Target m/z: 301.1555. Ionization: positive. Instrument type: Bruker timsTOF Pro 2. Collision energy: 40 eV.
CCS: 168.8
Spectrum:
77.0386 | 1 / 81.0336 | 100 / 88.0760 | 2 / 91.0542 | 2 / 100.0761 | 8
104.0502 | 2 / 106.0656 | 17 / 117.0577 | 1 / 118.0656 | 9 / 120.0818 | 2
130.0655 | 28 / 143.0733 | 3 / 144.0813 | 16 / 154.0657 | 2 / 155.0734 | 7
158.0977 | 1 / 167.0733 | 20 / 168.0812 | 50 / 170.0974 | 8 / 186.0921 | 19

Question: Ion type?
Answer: [M+H]+
Question: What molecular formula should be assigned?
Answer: C17H20N2O3
Question: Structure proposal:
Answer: O=C(CN(Cc1ccco1)c1ccccc1)N1CCOCC1
Question: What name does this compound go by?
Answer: 2-{[(furan-2-yl)methyl](phenyl)amino}-1-(morpholin-4-yl)ethan-1-one
